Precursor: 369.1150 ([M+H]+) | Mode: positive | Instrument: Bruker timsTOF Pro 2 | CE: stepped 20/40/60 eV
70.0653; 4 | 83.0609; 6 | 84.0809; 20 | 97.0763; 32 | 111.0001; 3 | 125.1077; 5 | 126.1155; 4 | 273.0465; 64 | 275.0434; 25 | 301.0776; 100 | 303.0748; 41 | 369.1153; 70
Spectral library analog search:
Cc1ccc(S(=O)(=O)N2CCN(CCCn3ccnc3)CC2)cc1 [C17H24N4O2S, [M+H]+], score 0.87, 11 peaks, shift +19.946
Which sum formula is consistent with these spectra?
C16H21ClN4O2S
Putative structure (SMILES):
O=S(=O)(c1ccc(Cl)cc1)N1CCN(CCCn2ccnc2)CC1
